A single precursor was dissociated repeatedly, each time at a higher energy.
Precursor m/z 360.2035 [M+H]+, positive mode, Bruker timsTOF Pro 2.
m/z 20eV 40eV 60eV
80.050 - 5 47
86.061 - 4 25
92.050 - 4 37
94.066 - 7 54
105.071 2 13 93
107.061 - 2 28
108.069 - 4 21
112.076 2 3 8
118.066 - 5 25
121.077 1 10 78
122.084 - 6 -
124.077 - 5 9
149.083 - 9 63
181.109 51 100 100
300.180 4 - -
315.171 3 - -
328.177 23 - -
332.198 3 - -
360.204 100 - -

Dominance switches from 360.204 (C18H26N5O3+) to 181.109 (C8H13N4O+) across the collision energy range.
1. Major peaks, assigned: 328.177 C17H22N5O2+; 181.109 C8H13N4O+; 149.083 C7H9N4+; 121.077 C7H9N2+; 118.066 C8H8N+; 108.069 C6H8N2+; 107.061 C6H7N2+; 105.071 C8H9+
2. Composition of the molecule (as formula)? C18H25N5O3
3. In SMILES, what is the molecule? COCc1ccccc1CNC(=O)CN1CC(OC)C(c2c[nH]nn2)C1
4. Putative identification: 2-[(3S,4S)-3-methoxy-4-(1H-1,2,3-triazol-4-yl)pyrrolidin-1-yl]-N-{[2-(methoxymethyl)phenyl]methyl}acetamide
